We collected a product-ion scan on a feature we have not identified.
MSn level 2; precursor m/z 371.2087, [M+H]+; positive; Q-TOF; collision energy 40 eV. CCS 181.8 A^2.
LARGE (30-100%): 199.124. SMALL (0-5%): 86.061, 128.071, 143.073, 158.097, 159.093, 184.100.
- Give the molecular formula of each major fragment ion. 199.124 C13H15N2+; 159.093 C10H11N2+; 158.097 C11H12N+; 143.073 C10H9N+
- Formula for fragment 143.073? C10H9N+
- Elemental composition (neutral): C20H26N4O3
- How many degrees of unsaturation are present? 10
- Elucidated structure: CC(=O)N1CC(O)CC1C(=O)NC(C)c1ccc(-n2nc(C)cc2C)cc1
- Can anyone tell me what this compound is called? (2R,4R)-1-acetyl-N-{1-[4-(3,5-dimethyl-1H-pyrazol-1-yl)phenyl]ethyl}-4-hydroxypyrrolidine-2-carboxamide
